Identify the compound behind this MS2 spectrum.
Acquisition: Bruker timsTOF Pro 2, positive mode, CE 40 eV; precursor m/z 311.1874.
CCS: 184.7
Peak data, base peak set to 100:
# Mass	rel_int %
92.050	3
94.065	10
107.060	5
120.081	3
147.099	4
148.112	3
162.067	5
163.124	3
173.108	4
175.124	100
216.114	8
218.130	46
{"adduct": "[M+H]+", "formula": "C18H22N4O", "name": "6-methyl-N-{[6-(piperidin-1-yl)pyridin-3-yl]methyl}pyridine-2-carboxamide", "smiles": "Cc1cccc(C(=O)NCc2ccc(N3CCCCC3)nc2)n1"}
